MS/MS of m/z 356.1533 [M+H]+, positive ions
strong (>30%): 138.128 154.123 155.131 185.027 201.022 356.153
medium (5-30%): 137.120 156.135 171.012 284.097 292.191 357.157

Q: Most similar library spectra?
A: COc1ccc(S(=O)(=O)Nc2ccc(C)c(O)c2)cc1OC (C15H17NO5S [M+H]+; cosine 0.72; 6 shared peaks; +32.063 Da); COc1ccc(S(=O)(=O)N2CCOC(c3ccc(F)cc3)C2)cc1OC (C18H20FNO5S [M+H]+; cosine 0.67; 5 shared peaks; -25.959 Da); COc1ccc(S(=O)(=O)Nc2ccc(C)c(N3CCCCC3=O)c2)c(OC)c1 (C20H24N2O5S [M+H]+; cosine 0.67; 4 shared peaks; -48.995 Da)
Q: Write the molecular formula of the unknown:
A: C17H25NO5S
Q: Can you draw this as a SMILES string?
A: O(C)c1cccc(OC)c1S(=O)(=O)N1CC(C)(C)OC2CCCC21
Q: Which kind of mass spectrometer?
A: Bruker timsTOF Pro 2
Q: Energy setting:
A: 20 eV
Q: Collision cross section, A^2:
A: 176.3
